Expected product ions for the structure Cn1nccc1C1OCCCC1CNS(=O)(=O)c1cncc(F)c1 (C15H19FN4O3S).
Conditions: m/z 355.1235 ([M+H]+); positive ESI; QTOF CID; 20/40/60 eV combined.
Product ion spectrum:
strong (>30%): 355.1241 [C15H20FN4O3S+] 167.1185 96.0249 [C5H3FN+]
medium (5-30%): 189.0134 97.0658 [C6H9O+] 159.9868 [C5H3FNO2S+] 95.0611 179.1186 121.0766 [C7H9N2+] 76.0190
weak (<5%): 83.0613 [C4H7N2+] 149.1079 122.0840 [C7H10N2+] 94.0655 [C6H8N+] 85.0655 [C5H9O+] 109.0796
CCS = 178.2
